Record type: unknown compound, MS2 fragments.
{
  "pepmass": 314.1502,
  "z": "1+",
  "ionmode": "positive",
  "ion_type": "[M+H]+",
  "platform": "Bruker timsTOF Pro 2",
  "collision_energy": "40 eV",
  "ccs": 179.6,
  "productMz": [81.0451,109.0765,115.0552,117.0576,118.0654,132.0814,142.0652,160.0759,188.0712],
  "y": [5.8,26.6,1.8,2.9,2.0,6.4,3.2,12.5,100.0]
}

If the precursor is [M+H]+, then M = 314.1502 - 1.0073 = 313.1429 Da.
Within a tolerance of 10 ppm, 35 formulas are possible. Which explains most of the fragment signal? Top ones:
C17H19N3O3 +0.9 ppm, 100%
C10H19N9OS -1.3 ppm, 100%
C11H20N7O2P +4.2 ppm, 100%
C10H16FN9O2 +5.8 ppm, 100%
C13H15N9O +9.5 ppm, 100%
Tie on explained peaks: C17H19N3O3 vs C13H15N9O. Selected C17H19N3O3 at +0.9 ppm, RDBE 10.
Sub-formulas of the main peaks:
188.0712 C11H10NO2+, loss of C6H10N2O
160.0759 C10H10NO+, loss of C7H10N2O2
142.0652 C10H8N+, loss of C7H12N2O3
132.0814 C9H10N+, loss of C8H10N2O3
109.0765 C6H9N2+, loss of C11H11NO3
81.0451 C4H5N2+, loss of C13H15NO3
Rough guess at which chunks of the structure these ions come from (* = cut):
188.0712 *C(=O)c1ccc2c(c1)CCC(=O)N2C
160.0759 *c1ccc2c(c1)CCC(=O)N2C
109.0765 *CCCn1cccn1
81.0451 *Cn1cccn1
Assigned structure CN1C(=O)CCc2cc(C(=O)OCCCn3cccn3)ccc21; molecular formula C17H19N3O3.
